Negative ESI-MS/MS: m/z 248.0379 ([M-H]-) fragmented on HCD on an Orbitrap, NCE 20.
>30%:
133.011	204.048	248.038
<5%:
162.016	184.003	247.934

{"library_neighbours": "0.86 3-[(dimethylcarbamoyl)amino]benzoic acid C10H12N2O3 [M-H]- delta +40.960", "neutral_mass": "249.0460", "formula": "C12H11NO3S", "neutral_losses": "CO2 (carbon dioxide) to 204.048", "groups": "carboxylic acid, amide, benzene ring, thiophene", "smiles": "CC(NC(=O)c1ccc2sccc2c1)C(=O)O"}
